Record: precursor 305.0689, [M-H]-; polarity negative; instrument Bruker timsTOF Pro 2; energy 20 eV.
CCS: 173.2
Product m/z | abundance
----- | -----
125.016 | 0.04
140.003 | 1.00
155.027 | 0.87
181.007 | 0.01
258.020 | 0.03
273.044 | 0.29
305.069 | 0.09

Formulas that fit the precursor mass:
C16H10N4O3 (+2.9 ppm), C15H15ClN2O3 (-3.1 ppm), C10H12F2N4O5 (-4.6 ppm), C11H16F2N4S2 (-7.4 ppm); 65 CHNOPSFCl formulas within 10 ppm
What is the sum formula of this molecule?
C15H15ClN2O3
Determine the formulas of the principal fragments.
273.044 C14H10ClN2O2-, 155.027 C8H8ClO-, 140.003 C7H5ClO-, 125.016 C7H6Cl-
Name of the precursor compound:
2-(5-chloro-2-methoxyphenyl)-N-(6-methoxypyridin-3-yl)acetamide
Suggested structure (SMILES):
COc1ccc(NC(=O)Cc2cc(Cl)ccc2OC)cn1
